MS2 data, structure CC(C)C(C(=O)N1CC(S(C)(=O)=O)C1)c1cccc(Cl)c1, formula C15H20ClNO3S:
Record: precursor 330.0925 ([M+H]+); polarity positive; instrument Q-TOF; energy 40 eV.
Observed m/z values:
strong (>30%): 125.016 [C7H6Cl+]
medium (5-30%): 136.043 [C4H10NO2S+] 139.031
weak (<5%): 103.054 167.062 [C10H12Cl+]
Collision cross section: 175.7
